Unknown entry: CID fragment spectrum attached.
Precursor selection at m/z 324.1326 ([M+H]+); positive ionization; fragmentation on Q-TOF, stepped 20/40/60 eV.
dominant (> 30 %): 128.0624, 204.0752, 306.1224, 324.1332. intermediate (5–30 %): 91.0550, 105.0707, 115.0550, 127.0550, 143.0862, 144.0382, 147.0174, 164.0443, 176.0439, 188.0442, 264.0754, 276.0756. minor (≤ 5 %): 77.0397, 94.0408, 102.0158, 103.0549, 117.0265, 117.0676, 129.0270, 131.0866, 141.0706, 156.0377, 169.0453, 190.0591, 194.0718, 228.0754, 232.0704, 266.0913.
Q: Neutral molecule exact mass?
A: 323.1245
Q: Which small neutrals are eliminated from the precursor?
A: H2O (water) to 306.1224
Q: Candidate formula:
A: C16H16F3N3O
Q: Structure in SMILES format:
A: C1C(C)OC(c2ccccc2)CN1c1nccc(C(F)(F)F)n1
Q: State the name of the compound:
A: 2-methyl-6-phenyl-4-[4-(trifluoromethyl)pyrimidin-2-yl]morpholine
